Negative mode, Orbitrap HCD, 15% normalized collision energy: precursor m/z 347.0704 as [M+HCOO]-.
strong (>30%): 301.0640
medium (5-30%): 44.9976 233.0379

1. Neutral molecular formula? C15H14N2O3S
2. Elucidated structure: CC(O)(CNC(=O)c1ccc2ncsc2c1)c1ccco1
